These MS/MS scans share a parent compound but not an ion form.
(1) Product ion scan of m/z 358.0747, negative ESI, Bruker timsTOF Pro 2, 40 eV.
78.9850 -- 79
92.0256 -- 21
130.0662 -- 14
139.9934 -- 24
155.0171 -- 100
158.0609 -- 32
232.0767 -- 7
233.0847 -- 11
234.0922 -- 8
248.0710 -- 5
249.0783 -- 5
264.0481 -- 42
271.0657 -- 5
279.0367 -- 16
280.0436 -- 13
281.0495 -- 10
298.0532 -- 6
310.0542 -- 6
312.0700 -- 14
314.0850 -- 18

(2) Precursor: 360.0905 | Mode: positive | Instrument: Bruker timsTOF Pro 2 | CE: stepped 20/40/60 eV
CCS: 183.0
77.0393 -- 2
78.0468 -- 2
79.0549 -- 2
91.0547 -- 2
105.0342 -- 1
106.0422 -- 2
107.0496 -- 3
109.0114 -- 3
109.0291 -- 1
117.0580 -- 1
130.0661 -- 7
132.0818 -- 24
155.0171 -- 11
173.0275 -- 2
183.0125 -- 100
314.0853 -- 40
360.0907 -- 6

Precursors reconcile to 359.0820 from 358.0747 as [M-H]-; 359.0832 from 360.0905 as [M+H]+.
{"formula": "C18H17NO5S", "fragments": "from the [M+H]+ precursor, 314.0853 C17H16NO3S+; 183.0125 C8H7O3S+; 155.0171 C7H7O2S+; 132.0818 C9H10N+; 130.0661 C9H8N+", "smiles": "CS(=O)(=O)c1cccc(C(=O)N2Cc3ccccc3CC2C(=O)O)c1"}
